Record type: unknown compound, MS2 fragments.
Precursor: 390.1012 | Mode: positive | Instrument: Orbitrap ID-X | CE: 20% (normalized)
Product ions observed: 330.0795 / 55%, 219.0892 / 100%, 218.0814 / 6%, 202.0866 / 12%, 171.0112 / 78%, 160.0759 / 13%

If [M+H]+ is correct, the neutral compound is 390.1012 - 1.0073 = 389.0939 Da.
The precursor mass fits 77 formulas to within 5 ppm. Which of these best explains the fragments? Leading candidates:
C17H13F2N5O4 +0.9 ppm, 100%
C19H19NO6S +1.6 ppm, 100%
C17H21F2NO3S2 +2.1 ppm, 100%
C21H16N3O3P +2.6 ppm, 100%
The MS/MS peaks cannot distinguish C19H19NO6S from C17H13F2N5O4. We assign C19H19NO6S (+1.6 ppm error, RDBE 11).
Fragment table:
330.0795 C17H16NO4S+, loss of acetic acid (C2H4O2)
219.0892 C12H13NO3+, loss of C7H7O3S
202.0866 C12H12NO2+, loss of C7H8O4S
171.0112 C7H7O3S+, loss of C12H13NO3
160.0759 C10H10NO+, loss of C9H10O5S
Putative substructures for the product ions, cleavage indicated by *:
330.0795 *Cc1cn(S(=O)(=O)c2ccc(OC)cc2)c2ccc(OC)cc12
219.0892 *n1cc(CCC(=O)O)c2cc(OC)ccc21
202.0866 *C(=O)CCc1cn(*)c2ccc(OC)cc12
171.0112 *S(=O)(=O)c1ccc(OC)cc1
On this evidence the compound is Indeglitazar (C19H19NO6S), SMILES COc1ccc(S(=O)(=O)n2cc(CCC(=O)O)c3cc(OC)ccc32)cc1.
Class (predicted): Indolyl carboxylic acids and derivatives
